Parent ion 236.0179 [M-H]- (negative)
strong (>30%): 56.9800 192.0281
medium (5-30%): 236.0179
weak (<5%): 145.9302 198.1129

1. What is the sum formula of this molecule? C11H8FNO2S
2. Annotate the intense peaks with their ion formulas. 192.0281 C10H7FNS-
3. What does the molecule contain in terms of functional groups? carboxylic acid, benzene ring, thiazole, aryl fluoride
4. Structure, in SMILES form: c1(F)ccccc1Cc1ncc(C(=O)O)s1
5. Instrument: Orbitrap ID-X
6. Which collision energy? NCE 15%
